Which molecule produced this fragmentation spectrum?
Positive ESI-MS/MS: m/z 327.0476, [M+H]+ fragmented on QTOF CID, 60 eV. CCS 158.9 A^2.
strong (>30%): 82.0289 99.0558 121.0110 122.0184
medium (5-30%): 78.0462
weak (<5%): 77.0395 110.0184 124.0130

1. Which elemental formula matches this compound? C13H14N2O4S2
2. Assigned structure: Cc1cc(NC(=O)CSc2ccc(S(C)(=O)=O)cc2)on1
